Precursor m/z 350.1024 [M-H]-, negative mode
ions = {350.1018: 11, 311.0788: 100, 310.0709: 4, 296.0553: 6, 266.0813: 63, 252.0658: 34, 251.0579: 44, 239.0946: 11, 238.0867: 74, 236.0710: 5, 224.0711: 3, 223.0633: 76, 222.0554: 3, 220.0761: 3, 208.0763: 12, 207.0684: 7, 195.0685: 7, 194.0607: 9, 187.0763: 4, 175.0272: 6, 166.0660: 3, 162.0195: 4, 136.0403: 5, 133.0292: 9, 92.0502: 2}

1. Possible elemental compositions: C15H26ClNO2S2 (+0.9 ppm), C13H14FN7O4 (+1.6 ppm), C18H19F2NO2S (-2.2 ppm), C20H17NO5 (-2.8 ppm), C11H19FN5O5P (-3.2 ppm); 47 CHNOPSFCl formulas within 5 ppm
2. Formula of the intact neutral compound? C20H17NO5
3. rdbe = 13
4. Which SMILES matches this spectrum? C#CCOc1ccc(C=CC(=O)Nc2ccccc2C(=O)O)cc1OC
5. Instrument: Orbitrap ID-X, MSn scans merged into one pseudo-MS2
6. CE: NCE 20/30/40/60 merged
